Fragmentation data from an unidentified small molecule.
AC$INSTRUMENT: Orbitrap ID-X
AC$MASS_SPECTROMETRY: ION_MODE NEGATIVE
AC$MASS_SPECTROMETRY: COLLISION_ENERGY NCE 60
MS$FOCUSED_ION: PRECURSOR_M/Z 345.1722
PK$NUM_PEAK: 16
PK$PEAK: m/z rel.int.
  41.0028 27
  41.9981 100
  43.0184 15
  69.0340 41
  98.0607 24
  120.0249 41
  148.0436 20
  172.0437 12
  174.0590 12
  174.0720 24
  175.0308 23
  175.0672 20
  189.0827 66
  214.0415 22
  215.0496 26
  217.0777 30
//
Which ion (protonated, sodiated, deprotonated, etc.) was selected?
[M-H]-
Neutral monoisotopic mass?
346.1805
Formula, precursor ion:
C18H22FN4O2-
Diagnostic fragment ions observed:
41.9981 = cyanate
What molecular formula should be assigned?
C18H23FN4O2
List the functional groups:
alcohol, urea, benzene ring, piperidine, pyrazole, aryl fluoride
Candidate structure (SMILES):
CCCc1c(NC(=O)N2CCC(O)CC2)cnn1-c1cccc(F)c1
